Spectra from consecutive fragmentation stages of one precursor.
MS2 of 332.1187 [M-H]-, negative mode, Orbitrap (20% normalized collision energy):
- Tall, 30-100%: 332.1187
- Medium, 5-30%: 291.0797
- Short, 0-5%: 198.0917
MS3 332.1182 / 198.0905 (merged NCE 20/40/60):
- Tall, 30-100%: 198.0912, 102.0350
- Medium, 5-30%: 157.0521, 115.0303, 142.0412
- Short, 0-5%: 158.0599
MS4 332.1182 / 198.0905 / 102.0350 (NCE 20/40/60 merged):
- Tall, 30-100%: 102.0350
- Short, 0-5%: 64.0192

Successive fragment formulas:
C15H18N5O2S-, minus C4H8NO2S gives C11H10N4-
1. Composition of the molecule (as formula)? C15H19N5O2S
2. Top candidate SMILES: C=CCNc1n[nH]c(-c2cccc(S(=O)(=O)N3CCCC3)c2)n1
